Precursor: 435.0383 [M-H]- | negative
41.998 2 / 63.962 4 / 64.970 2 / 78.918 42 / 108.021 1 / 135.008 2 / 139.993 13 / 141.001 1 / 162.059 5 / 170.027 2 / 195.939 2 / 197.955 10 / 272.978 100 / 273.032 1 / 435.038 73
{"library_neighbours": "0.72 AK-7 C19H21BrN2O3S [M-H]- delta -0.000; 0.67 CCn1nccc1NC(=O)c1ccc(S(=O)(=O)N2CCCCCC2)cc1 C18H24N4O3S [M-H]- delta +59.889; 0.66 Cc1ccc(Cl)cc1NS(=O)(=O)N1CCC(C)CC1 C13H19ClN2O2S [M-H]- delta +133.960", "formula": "C19H21BrN2O3S", "fragments": "272.978 C13H8BrNO-, 197.955 C7H5BrNO-, 162.059 C6H12NO2S-, 139.993 C6H4O2S-, 78.918 Br-", "groups": "amide; sulfonamide; benzene ring; aryl bromide", "smiles": "CN(C1CCCC1)S(=O)(=O)c1ccc(C(=O)Nc2cccc(Br)c2)cc1", "instrument": "Orbitrap ID-X", "collision_energy": "merged NCE 20/60"}
